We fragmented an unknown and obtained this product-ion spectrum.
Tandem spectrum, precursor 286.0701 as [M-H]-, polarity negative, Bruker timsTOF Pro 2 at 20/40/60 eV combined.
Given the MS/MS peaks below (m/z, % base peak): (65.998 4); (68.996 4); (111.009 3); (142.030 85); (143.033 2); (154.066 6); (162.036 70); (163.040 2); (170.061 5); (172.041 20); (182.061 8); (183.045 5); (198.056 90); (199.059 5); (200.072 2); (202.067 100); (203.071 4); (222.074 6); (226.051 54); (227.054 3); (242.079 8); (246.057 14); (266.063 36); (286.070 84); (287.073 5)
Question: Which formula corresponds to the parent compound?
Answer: C13H12F3NO3
Question: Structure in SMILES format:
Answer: O=C(O)C1CC1C(=O)NC(c1ccccc1)C(F)(F)F
